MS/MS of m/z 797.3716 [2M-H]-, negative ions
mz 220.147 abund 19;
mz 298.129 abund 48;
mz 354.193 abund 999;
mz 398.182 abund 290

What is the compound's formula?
C20H25N5O4
Ion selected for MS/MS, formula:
C40H49N10O8-
Structural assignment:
Cn1cc(C2C(CNC(=O)c3cncc(C(=O)O)c3)CC(=O)N2C(C)(C)C)cn1
Instrument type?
Bruker timsTOF Pro 2
Energy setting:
60 eV
CCS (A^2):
278.9
